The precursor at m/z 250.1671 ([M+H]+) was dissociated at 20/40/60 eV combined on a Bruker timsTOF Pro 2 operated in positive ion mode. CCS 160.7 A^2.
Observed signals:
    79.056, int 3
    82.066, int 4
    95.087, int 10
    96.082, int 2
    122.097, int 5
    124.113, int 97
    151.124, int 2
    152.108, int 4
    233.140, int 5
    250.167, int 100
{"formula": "C12H19N5O", "smiles": "O=C(NCc1c[nH]nn1)C12CCCCC1NCC2", "name": "rac-(3aR,7aS)-N-[(1H-1,2,3-triazol-4-yl)methyl]-octahydro-1H-indole-3a-carboxamide"}
